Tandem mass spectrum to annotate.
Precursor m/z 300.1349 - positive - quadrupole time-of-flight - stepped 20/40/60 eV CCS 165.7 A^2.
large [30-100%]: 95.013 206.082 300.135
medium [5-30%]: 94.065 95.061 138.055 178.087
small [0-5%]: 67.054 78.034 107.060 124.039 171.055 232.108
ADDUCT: [M+H]+
FORMULA: C16H17N3O3
SMILES: O=C(Nc1ccccn1)C1CCCN(C(=O)c2ccco2)C1
